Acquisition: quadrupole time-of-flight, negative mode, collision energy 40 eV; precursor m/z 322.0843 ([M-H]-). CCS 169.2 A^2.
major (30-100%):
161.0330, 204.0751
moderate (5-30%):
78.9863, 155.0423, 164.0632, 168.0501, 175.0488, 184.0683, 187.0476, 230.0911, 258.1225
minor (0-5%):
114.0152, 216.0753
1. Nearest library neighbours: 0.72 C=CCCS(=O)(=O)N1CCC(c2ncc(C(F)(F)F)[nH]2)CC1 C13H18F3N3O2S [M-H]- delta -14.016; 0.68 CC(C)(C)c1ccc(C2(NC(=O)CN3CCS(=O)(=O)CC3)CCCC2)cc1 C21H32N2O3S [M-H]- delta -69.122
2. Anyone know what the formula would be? C12H16F3N3O2S
3. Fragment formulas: 230.0911 C10H11F3N3-, 204.0751 C8H9F3N3-, 184.0683 C8H8F2N3-, 161.0330 C6H4F3N2-, 78.9863 CH3O2S-
4. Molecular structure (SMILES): O=S1(=O)CCN(CCNc2ccc(C(F)(F)F)cn2)CC1
